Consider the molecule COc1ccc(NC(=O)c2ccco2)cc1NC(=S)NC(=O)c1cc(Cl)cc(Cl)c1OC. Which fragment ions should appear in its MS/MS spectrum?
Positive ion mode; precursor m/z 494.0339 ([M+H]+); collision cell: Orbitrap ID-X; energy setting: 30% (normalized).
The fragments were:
202.9664 : 1.00 [C8H5Cl2O2+] | 275.0489 : 0.59 | 233.0925 : 0.56 [C12H13N2O3+] | 219.9931 : 0.18 [C8H8Cl2NO2+] | 95.0130 : 0.03 [C5H3O2+] | 217.0737 : 0.03
